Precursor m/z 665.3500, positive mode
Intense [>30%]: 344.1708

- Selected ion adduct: [2M+Na]+
- Which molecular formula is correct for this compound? C15H23N5O3
- MS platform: Bruker timsTOF Pro 2
- CE: stepped 20/40/60 eV
- Collision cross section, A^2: 244.1
